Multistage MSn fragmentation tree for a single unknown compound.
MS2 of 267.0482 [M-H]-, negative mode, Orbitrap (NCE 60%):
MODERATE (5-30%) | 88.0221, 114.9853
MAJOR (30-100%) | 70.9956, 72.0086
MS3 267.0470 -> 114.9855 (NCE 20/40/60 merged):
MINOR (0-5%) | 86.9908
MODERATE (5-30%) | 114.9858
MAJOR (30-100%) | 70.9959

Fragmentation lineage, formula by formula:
C8H15N2O4S2- -(C4H12N2O2S)-> C4H3O2S-
Question: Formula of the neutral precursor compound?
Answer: C8H16N2O4S2
Question: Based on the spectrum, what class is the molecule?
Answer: Amino acids, peptides, and analogues
Question: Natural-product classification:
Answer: Amino acids and Peptides; Small peptides; Aminoacids
Question: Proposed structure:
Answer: S(CCC(N)C(=O)O)SCCC(N)C(=O)O
Question: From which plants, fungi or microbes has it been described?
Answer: Homo sapiens
